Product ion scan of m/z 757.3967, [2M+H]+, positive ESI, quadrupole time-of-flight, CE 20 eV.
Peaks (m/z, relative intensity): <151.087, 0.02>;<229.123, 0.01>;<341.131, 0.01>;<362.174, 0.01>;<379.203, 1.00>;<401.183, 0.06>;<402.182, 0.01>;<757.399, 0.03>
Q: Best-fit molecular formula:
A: C23H26N2O3
Q: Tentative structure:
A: CC(C)c1ccc2c(c1)C1(CCO2)CC1C(=O)NCc1cccc(C(N)=O)c1
